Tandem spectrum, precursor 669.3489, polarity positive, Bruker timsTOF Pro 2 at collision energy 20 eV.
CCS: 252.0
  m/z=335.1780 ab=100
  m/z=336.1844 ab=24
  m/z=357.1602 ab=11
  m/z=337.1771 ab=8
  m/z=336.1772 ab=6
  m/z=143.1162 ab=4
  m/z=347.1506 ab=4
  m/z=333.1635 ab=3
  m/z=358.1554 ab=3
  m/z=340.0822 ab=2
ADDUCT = [2M+H]+
NEUTRAL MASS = 334.1715
FORMULA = C18H26N2O2S
SMILES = CC(=O)N1CCCN(C(=O)C(Sc2ccccc2)C(C)C)CC1
NAME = 1-(4-acetyl-1,4-diazepan-1-yl)-3-methyl-2-(phenylsulfanyl)butan-1-one
